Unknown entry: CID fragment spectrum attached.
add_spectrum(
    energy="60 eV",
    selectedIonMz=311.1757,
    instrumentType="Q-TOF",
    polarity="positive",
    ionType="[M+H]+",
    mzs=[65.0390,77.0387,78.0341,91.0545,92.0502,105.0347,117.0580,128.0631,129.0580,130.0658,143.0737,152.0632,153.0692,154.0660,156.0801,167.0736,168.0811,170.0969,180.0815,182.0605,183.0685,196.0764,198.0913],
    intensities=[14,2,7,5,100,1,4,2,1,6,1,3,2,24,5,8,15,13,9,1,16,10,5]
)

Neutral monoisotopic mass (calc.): 310.1681. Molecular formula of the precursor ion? C19H23N2O2+. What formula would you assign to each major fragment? 183.0685 C12H9NO+; 154.0660 C11H8N+; 92.0502 C6H6N+. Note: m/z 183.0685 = C12H9NO+. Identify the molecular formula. C19H22N2O2. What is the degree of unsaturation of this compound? 10. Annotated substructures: alcohol, tertiary amine, benzene ring, pyridine, piperidine, pyrrolidine. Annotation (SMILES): OCC1C2CN(Cc3ccccc3OCc3ccccn3)CC12.
